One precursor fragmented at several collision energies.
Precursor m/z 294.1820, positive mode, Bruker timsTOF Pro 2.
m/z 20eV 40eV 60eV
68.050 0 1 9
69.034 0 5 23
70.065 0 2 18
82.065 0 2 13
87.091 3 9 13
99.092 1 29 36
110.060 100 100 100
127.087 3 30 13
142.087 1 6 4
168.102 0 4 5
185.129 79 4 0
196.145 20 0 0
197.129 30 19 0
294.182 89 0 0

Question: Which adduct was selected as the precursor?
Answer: [M+H]+
Question: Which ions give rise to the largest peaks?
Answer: 197.129 C10H17N2O2+; 196.145 C10H18N3O+; 185.129 C9H17N2O2+; 127.087 C6H11N2O+; 110.060 C6H8NO+; 99.092 C5H11N2+; 87.091 C4H11N2+; 82.065 C5H8N+
Question: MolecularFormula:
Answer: C15H23N3O3
Question: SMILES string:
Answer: Cc1nc(CN2CCN(C(=O)C3CCOC3)CC2)oc1C
